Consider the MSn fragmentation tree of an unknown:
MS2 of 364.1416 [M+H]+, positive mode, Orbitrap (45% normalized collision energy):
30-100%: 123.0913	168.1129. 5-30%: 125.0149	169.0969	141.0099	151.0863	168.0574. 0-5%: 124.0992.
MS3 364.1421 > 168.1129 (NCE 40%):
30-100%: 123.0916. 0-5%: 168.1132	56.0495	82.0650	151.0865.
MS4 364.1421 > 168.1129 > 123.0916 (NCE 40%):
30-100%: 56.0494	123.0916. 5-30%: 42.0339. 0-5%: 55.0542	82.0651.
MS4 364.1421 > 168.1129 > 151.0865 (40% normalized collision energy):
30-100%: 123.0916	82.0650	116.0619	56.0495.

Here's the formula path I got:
C18H23ClN3O3+ -(C10H9ClO2)-> C8H14N3O+ -(CH3NO)-> C7H11N2+
C18H23ClN3O3+ -(C10H9ClO2)-> C8H14N3O+ -(H3N)-> C8H11N2O+
Q: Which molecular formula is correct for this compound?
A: C18H22ClN3O3
Q: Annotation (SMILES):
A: n1(C)nc(C)c(CC(=O)NC(CC)(C(=O)O)c2ccc(Cl)cc2)c1C
